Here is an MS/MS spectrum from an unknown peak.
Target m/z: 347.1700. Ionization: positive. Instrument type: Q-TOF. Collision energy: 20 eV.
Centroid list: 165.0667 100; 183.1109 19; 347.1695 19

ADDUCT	[M+H]+
NEUTRAL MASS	346.1617
PRECURSOR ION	C15H22F3N4O2+
FRAGMENTS	183.1109 C7H14F3N2+, 165.0667 C8H9N2O2+
FORMULA	C15H21F3N4O2
RDBE	6
GROUPS	methoxy; tertiary amine; urea; pyridine; piperazine; trifluoromethyl
SMILES	COc1ccc(NC(=O)N2CCN(C(C)C(F)(F)F)CC2)c(C)n1
